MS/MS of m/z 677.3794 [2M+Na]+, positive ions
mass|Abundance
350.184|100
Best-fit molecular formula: C19H25N3O2
What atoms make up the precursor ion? C38H50N6NaO4+
Fragment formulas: 350.184 C19H25N3NaO2+
MS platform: Bruker timsTOF Pro 2
CE: 20 eV
Collision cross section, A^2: 275.9
